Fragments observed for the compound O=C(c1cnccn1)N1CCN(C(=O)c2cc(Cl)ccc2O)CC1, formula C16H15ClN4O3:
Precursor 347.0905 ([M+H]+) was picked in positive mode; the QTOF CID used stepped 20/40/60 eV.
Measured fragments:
#1 79.030  13 = C4H3N2+
#2 99.000  13 = C5H4Cl+
#3 106.041  8 = C5H4N3+
#4 126.995  11 = C6H4ClO+
#5 150.067  38 = C7H8N3O+
#6 154.990  57 = C7H4ClO2+
#7 193.109  100 = C9H13N4O+
